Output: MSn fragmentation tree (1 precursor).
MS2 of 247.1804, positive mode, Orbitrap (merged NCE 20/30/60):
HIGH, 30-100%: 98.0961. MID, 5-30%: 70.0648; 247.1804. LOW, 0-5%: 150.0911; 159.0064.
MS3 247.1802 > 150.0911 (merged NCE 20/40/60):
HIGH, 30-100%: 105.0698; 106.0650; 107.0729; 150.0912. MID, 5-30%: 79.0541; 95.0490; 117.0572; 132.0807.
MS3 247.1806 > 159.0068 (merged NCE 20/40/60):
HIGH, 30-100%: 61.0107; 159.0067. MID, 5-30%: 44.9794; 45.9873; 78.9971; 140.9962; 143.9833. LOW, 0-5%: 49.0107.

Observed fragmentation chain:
C15H23N2O+ -(C6H11N)-> C9H12NO+
adduct	[M+H]+
formula	C15H22N2O
smiles	Cc1cccc(C)c1NC(=O)C1CCCCN1C
name	mepivacaine
